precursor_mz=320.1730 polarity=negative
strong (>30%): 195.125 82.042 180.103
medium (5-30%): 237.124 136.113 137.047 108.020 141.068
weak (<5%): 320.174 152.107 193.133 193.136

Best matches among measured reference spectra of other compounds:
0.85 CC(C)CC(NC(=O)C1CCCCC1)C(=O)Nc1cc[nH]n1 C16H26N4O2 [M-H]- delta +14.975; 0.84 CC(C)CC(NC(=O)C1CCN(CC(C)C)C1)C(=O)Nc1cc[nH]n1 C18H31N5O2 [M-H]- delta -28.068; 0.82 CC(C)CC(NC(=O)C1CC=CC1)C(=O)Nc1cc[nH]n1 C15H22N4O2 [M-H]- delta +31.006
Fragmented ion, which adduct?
[M-H]-
Elemental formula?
C15H23N5O3
Annotate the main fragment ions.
195.125 C9H15N4O-; 180.103 C10H14NO2-; 82.042 C3H4N3-
Suggested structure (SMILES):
CC(C)CC(NC(=O)C1CCC(=O)N1C)C(=O)Nc1cc[nH]n1
Instrument:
Bruker timsTOF Pro 2
CE:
40 eV
Collision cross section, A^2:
181.9
